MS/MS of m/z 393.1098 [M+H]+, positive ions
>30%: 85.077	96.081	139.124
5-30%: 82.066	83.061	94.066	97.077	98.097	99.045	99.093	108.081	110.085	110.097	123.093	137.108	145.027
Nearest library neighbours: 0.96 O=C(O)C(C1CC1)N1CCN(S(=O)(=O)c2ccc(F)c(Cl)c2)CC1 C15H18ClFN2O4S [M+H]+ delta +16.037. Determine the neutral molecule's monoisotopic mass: 392.1018. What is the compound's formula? C16H19F3N2O4S. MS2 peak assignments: 139.124 C8H15N2+, 96.081 C6H10N+, 85.077 C4H9N2+. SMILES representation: O=C(O)C(C1CC1)N1CCN(S(=O)(=O)c2cccc(C(F)(F)F)c2)CC1. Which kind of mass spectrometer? Bruker timsTOF Pro 2. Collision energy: 60 eV. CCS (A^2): 188.4.
